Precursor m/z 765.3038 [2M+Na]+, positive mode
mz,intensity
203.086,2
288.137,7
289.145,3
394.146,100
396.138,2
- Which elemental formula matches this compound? C21H25NO3S
- How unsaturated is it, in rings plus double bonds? 10
- Identify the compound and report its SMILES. CC(C)(C(=O)NCC(c1ccccc1)c1ccccc1)S(=O)(=O)C1CC1
- Instrument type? Bruker timsTOF Pro 2
- CE: 40 eV
- Collision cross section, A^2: 270.4
